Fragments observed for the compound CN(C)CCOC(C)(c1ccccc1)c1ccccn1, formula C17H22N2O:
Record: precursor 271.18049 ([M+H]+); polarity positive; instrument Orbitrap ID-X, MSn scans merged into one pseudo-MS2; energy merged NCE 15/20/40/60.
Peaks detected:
63.02283:3.6 C5H3+
72.08066:8.0 C4H10N+
89.03848:3.9 C7H5+
90.09126:7.8 C4H12NO+
113.03850:5.8 C9H5+
139.05419:17.7
140.04945:12.3
140.06197:5.0
166.06517:33.8 C12H8N+
167.07288:100.0 C12H9N+
182.09641:99.0 C13H12N+
271.18032:4.6 C17H23N2O+
